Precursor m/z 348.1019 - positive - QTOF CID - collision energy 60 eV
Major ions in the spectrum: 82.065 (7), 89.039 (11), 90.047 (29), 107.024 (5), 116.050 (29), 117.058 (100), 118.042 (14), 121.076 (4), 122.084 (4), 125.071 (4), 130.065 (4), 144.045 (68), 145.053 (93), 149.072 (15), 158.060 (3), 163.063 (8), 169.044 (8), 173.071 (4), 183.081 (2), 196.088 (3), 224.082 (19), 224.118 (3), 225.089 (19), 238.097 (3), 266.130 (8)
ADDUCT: [M+H]+
NEUTRAL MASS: 347.0940
FORMULA: C16H17N3O4S
SMILES: O=C(O)c1cccc2c1N(S(=O)(=O)c1cn3c(n1)CCCC3)CC2
NAME: 1-{5H,6H,7H,8H-imidazo[1,2-a]pyridine-2-sulfonyl}-2,3-dihydro-1H-indole-7-carboxylic acid
